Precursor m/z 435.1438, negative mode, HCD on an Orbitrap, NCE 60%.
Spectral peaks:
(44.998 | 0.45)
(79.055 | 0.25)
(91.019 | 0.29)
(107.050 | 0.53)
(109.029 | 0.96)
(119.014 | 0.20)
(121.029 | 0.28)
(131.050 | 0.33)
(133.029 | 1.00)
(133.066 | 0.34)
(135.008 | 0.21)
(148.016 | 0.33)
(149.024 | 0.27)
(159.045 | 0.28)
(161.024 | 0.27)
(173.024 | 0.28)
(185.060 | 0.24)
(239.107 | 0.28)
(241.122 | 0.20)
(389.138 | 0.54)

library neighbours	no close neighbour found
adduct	[M-H]-
formula	C25H24O7
fragments	389.138 C24H21O5-; 133.029 C8H5O2-; 109.029 C6H5O2-; 107.050 C7H7O-; 44.998 CHO2-
rdbe	14
class	Isoflavans
np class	Shikimates and Phenylpropanoids > Isoflavonoids > Coumaronochromones
smiles	CC(C)=CCc1c2c(c(O)c3c1OC1Oc4cc(O)ccc4C1(O)C3=O)C=CC(C)(C)O2
name	Erysenegalensein J
reported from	Erythrina senegalensis
